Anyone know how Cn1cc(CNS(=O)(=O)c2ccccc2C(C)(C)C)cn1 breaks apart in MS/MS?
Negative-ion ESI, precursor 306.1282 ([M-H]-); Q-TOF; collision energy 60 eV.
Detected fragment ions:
strong (>30%): 138.0135 122.9896 63.9623
medium (5-30%): 122.9868 78.9738 64.9707
weak (<5%): 106.0434 92.0497
